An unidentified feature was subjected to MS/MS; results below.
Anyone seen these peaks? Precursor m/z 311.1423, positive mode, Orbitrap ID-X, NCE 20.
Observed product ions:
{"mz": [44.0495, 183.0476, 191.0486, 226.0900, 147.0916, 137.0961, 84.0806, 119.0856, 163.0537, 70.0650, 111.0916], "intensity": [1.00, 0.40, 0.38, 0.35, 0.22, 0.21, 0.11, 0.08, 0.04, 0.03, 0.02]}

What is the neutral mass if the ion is [M+H]+? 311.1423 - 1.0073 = 310.1350 Da.
18 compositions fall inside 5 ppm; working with C15H22N2O3S (-0.3 ppm; RDBE 6).
Fragment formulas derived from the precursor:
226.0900 C11H16NO2S+, loss of C4H7NO
191.0486 C6H11N2O3S+, loss of C9H12
183.0476 C9H11O2S+, loss of C6H12N2O
163.0537 C5H11N2O2S+, loss of C10H12O
119.0856 C9H11+, loss of C6H12N2O3S
70.0650 C4H8N+, loss of C11H15NO3S
44.0495 C2H6N+, loss of C13H17NO3S
Answer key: N-cyclopropyl-2-[(mesitylsulfonyl)(methyl)amino]acetamide (C15H22N2O3S); SMILES Cc1cc(C)c(S(=O)(=O)N(C)CC(=O)NC2CC2)c(C)c1
